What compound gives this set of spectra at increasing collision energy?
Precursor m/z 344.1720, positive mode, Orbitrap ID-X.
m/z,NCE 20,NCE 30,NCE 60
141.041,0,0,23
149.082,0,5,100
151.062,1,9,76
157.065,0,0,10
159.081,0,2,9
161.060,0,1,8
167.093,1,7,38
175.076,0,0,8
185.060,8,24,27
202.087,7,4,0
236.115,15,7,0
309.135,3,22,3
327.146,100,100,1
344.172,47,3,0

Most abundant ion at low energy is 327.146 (C17H19N4O3+); at high energy it is 149.082 (C7H9N4+).
adduct: [M+H]+
fragments: 327.146 C17H19N4O3+; 309.135 C17H17N4O2+; 236.115 C10H14N5O2+; 185.060 C12H9O2+; 151.062 C6H7N4O+; 149.082 C7H9N4+
formula: C17H21N5O3
smiles: COc1ccc(C2C(C(N)=O)=C(C)Nc3nc(CCCO)nn32)cc1
name: 2-(3-Hydroxypropyl)-7-(4-methoxyphenyl)-5-methyl-4,7-dihydro-[1,2,4]triazolo[1,5-a]pyrimidine-6-carboxamide
